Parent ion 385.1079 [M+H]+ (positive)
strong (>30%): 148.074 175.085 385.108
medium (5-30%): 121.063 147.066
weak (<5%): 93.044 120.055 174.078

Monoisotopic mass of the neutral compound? 384.1005. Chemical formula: C17H16N6O3S. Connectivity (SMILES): Cn1cnnc1-c1cncc(NS(=O)(=O)c2ccc3c(c2)CCC(=O)N3)c1. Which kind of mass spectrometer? Orbitrap ID-X. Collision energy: stepped or merged NCE 20/45/60.
